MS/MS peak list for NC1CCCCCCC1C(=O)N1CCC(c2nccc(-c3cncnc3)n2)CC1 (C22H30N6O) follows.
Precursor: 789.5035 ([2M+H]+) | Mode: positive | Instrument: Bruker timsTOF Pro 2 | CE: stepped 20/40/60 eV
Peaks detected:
S (above 30% of base peak) | 395.2560
M (5-30%) | 242.1419
W (below 5%) | 268.1180	154.1243
